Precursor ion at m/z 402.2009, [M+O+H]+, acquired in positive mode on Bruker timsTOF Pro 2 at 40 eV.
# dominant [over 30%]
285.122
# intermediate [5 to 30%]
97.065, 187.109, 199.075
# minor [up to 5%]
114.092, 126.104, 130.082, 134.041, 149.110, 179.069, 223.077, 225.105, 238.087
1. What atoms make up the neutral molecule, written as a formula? C19H26F3N3O2
2. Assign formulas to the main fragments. 285.122 C14H16F3N2O+, 114.092 C6H12NO+, 97.065 C6H9O+
3. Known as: N-[2-(1,4-oxazepan-4-yl)ethyl]-3-[2-(trifluoromethyl)phenyl]pyrrolidine-1-carboxamide
4. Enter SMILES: O=C(NCCN1CCCOCC1)N1CCC(c2ccccc2C(F)(F)F)C1
